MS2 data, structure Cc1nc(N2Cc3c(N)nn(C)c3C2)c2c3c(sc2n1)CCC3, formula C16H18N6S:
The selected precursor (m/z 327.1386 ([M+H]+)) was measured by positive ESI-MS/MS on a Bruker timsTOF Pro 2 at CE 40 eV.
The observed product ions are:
+++ (above 30% of base peak): 206.076 [C10H12N3S+]; 122.072 [C6H8N3+]; 327.138 [C16H19N6S+]; 189.048 [C10H9N2S+]
++ (5-30%): 112.088 [C5H10N3+]; 218.075 [C11H12N3S+]; 95.061 [C5H7N2+]; 110.072 [C5H8N3+]; 191.065 [C10H11N2S+]; 269.085; 252.125; 177.049 [C9H9N2S+]; 162.037; 310.111 [C16H16N5S+]; 216.060 [C11H10N3S+]; 271.087; 238.109; 208.069; 258.080
